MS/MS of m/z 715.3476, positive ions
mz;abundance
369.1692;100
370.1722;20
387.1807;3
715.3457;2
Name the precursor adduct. [2M+Na]+. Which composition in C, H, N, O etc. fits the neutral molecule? C21H22N4O. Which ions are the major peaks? 369.1692 C21H22N4NaO+. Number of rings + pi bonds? 13. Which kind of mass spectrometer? Bruker timsTOF Pro 2. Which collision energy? 20 eV. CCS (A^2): 278.4.
